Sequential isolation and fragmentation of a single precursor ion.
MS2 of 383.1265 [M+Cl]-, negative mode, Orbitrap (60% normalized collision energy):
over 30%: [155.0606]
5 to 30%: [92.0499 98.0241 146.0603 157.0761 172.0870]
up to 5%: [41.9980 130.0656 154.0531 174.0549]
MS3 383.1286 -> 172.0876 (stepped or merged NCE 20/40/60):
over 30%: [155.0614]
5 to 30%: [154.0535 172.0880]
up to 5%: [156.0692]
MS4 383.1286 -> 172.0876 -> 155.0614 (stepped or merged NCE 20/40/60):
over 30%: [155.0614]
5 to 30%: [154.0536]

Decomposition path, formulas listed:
C20H20ClN4O2- -(C10H10ClNO2)-> C10H10N3- -(H3N)-> C10H7N2-
1. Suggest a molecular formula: C20H20N4O2
2. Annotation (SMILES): Cc1[nH]c2ccccc2c1C=NNC(=O)CCC(=O)Nc1ccccc1
